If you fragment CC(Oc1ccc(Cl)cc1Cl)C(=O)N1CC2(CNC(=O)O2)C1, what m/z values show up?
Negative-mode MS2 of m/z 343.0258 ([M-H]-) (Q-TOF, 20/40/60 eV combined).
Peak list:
124.980 0.08 = C6H2ClO- / 127.051 0.08 = C5H7N2O2- / 160.957 1.00 = C6H3Cl2O- / 214.968 0.24 = C9H5Cl2O2-
343.026 0.04 = C14H13Cl2N2O4-
